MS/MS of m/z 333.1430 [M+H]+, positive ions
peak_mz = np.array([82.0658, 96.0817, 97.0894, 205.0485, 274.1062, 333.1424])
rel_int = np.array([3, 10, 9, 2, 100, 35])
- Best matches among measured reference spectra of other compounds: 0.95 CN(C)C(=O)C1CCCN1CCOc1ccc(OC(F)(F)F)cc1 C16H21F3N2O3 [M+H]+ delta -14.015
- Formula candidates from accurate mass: C11H25ClN2O7 (+2.1 ppm), C15H19F3N2O3 (+2.8 ppm), C15H22F2N2O2S (-3.9 ppm), C13H19ClF2N6 (+8.9 ppm); 61 CHNOPSFCl formulas within 10 ppm
- What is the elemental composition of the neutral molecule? C15H19F3N2O3
- What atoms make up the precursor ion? C15H20F3N2O3+
- Neutral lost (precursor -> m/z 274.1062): C2H5NO
- Unsaturation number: 6
- Structure, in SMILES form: C(CN1CCCC1C(=O)NC)Oc1ccc(OC(F)(F)F)cc1
- MS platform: Bruker timsTOF Pro 2
- Energy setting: stepped 20/40/60 eV
